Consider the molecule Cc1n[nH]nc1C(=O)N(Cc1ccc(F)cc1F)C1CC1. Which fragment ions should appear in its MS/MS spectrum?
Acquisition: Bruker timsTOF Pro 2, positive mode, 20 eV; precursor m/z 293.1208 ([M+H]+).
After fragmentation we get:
110.035:21[C4H4N3O+] 127.036:999[C7H5F2+] 138.079:51 167.067:41[C10H9F2+] 184.094:57[C10H12F2N+] 293.121:23[C14H15F2N4O+]
